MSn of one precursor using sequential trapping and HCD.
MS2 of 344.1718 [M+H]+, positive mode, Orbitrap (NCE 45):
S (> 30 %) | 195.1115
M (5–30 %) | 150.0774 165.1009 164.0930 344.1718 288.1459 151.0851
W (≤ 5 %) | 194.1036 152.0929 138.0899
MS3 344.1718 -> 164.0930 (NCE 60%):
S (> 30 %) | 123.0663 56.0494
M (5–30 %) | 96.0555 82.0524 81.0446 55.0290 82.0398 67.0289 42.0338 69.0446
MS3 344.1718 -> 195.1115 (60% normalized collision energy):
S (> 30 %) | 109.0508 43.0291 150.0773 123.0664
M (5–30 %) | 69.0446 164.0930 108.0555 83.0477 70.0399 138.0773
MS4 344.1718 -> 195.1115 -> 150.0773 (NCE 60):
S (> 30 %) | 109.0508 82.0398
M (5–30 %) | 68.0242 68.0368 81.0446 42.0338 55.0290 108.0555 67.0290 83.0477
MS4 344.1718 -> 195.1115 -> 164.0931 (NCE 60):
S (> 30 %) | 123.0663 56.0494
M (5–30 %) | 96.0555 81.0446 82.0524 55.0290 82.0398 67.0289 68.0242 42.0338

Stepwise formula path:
C17H22N5O3+ -(C10H12O3)-> C7H10N5+
C17H22N5O3+ -(C9H9O2)-> C8H13N5O+ -(C2H5O)-> C6H8N5+
C17H22N5O3+ -(C9H9O2)-> C8H13N5O+ -(CH3O)-> C7H10N5+
Molecular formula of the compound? C17H21N5O3. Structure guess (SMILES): O1CCN(c2nc(N)nc(COc3ccc(C(=O)CC)cc3)n2)CC1.
